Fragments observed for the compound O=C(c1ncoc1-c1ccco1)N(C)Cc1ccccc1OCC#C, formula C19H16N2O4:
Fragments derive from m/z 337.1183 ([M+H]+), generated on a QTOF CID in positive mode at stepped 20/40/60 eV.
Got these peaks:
91.0548 46 C7H7+
115.0546 100 C9H7+
117.0703 83 C9H9+
145.0652 61 C10H9O+
205.0619 74 C10H9N2O3+
278.0810 40
306.0765 80 C18H12NO4+
337.1180 55 C19H17N2O4+
CCS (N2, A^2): 170.4
